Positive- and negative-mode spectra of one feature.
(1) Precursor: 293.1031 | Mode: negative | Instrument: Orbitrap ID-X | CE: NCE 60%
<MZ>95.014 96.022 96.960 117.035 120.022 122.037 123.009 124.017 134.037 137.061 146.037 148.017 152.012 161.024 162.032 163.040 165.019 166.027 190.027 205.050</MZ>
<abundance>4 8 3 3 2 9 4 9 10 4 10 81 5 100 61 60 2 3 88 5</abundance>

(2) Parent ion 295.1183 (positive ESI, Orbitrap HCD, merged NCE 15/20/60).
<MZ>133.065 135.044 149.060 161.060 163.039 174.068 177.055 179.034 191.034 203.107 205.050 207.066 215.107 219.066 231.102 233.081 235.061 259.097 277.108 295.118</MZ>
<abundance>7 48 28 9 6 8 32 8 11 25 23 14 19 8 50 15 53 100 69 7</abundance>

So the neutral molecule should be 294.1104 from 293.1031 as [M-H]-; 294.1110 from 295.1183 as [M+H]+.
{"formula": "C15H18O6", "fragments": "from the [M-H]- precursor, 190.027 C10H6O4-, 163.040 C9H7O3-, 162.032 C9H6O3-, 161.024 C9H5O3-, 148.017 C8H4O3-", "smiles": "COc1cc(O)c2c(=O)oc(CC(O)CC(C)O)cc2c1", "name": "3-(2,4-dihydroxypentyl)-8-hydroxy-6-methoxyisochromen-1-one"}
